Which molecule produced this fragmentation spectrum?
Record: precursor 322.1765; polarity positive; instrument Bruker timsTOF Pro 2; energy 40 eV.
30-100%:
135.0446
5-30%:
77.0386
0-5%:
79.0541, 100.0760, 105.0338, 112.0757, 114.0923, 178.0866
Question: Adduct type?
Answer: [M+H]+
Question: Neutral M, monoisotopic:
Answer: 321.1689
Question: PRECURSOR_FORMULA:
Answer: C16H24N3O4+
Question: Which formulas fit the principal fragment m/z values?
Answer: 135.0446 C8H7O2+; 105.0338 C7H5O+; 79.0541 C6H7+; 77.0386 C6H5+
Question: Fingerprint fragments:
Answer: 100.0760 = methylene-morpholinium, 77.0386 = phenyl
Question: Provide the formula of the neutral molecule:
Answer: C16H23N3O4
Question: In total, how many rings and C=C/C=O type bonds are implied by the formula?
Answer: 7
Question: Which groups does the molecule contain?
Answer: amide; tertiary amine; benzene ring; morpholine
Question: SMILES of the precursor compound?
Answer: CN1CCOC(CN(CC(N)=O)Cc2cccc3c2OCO3)C1
